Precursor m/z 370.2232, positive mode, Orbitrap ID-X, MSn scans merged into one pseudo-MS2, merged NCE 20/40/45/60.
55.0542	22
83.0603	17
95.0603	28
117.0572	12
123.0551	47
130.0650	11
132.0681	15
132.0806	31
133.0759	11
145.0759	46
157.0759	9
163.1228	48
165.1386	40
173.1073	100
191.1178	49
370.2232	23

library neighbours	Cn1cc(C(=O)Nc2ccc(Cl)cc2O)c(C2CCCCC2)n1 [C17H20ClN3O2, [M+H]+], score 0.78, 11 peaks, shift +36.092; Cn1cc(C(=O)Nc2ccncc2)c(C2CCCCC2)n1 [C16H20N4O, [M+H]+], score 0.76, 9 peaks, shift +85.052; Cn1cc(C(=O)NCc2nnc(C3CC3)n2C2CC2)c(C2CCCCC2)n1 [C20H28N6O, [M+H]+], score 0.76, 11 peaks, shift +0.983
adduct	[M+H]+
neutral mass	369.2165
candidate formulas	C17H31ClF3N3 (+0.2 ppm), C15H28ClN9 (+0.8 ppm), C20H27N5O2 (-1.5 ppm), C14H32ClN5O4 (+4.4 ppm); 18 CHNOPSFCl formulas within 5 ppm
formula	C20H27N5O2
smiles	Cn1cc(C(=O)Nc2ccc(N3CCOCC3)cn2)c(C2CCCCC2)n1
name	3-cyclohexyl-1-methyl-N-[5-(morpholin-4-yl)pyridin-2-yl]-1H-pyrazole-4-carboxamide
